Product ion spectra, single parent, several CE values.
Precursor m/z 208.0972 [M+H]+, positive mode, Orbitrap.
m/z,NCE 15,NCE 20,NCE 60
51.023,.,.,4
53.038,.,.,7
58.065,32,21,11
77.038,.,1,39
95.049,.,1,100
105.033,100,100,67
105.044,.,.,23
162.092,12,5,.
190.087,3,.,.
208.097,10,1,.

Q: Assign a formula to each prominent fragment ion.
162.092 C10H12NO+, 105.033 C7H5O+, 77.038 C6H5+, 58.065 C3H8N+
Based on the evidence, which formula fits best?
C11H13NO3
What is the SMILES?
CC(C)(NC(=O)c1ccccc1)C(=O)O
Title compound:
N-benzoyl-2-methylalanine
